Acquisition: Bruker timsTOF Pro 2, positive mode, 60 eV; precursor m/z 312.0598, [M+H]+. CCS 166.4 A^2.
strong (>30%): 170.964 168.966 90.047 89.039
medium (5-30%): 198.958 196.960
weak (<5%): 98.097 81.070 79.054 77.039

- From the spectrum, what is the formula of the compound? C14H18BrNO2
- Structure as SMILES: Cc1cc(Br)cc(C(=O)N2CCCC2(C)CO)c1
- Name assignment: [1-(3-bromo-5-methylbenzoyl)-2-methylpyrrolidin-2-yl]methanol
